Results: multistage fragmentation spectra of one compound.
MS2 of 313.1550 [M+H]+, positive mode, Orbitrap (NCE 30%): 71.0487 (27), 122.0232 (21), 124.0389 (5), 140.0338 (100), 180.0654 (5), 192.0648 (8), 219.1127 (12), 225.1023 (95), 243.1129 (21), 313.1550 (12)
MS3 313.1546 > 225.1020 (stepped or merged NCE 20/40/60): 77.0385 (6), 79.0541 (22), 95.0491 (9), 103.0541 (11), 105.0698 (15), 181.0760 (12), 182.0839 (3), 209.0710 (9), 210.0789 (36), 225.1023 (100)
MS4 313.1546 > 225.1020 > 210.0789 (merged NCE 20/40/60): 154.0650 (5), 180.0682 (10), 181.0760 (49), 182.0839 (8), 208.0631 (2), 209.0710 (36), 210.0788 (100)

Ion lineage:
C18H21N2O3+ -(C4H8O2)-> C14H13N2O+ -(CH3)-> C13H10N2O+
{"formula": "C18H20N2O3", "smiles": "Cc1ccc(NC(=O)c2cccnc2OC2CCOC2)cc1C"}
